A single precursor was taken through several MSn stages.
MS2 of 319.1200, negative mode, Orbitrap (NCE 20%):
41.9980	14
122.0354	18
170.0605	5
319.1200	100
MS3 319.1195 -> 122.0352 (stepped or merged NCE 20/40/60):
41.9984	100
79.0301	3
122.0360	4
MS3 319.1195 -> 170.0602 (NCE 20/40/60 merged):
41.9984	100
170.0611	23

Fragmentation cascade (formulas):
C18H15N4O2- -(C13H11NO)-> C5H4N3O-
C18H15N4O2- -(C7H7N3O)-> C11H8NO-
Which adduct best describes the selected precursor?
[M-H]-
Proposed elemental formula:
C18H16N4O2
What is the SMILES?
c1cccc2cc(C(=O)NCCNC(=O)c3cnccn3)ccc12
Name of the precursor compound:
N-[2-(2-naphthoylamino)ethyl]-2-pyrazinecarboxamide
